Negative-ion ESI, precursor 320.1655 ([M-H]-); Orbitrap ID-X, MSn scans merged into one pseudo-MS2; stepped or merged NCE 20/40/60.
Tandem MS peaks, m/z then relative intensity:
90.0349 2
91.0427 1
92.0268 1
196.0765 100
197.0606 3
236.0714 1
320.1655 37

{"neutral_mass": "321.1729", "formula": "C21H23NO2", "smiles": "O=C(CCC1CCCC1)Nc1ccc(C(=O)c2ccccc2)cc1"}
